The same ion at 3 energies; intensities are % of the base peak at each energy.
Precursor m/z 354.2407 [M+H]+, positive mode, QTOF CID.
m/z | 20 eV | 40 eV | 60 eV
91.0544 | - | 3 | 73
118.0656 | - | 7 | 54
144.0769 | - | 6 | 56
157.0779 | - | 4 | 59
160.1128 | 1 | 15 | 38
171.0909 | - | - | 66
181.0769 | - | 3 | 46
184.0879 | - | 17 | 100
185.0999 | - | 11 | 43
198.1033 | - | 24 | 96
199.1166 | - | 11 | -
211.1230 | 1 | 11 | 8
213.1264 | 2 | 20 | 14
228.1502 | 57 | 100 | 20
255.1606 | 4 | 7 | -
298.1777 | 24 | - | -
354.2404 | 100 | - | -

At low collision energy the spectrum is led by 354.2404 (C19H28N7+); at high energy, 184.0879 (C11H10N3+) takes over.
FRAGMENTS: 298.1777 C15H20N7+; 228.1502 C14H18N3+; 213.1264 C13H15N3+; 211.1230 C14H15N2+; 198.1033 C12H12N3+; 184.0879 C11H10N3+; 181.0769 C12H9N2+; 171.0909 C11H11N2+
FORMULA: C19H27N7
SMILES: N(Cc1nnnn1C(C)(C)C)c1cnn(-c2ccccc2C)c1CCC
NAME: N-[(1-tert-butyl-1H-1,2,3,4-tetrazol-5-yl)methyl]-1-(2-methylphenyl)-5-propyl-1H-pyrazol-4-amine
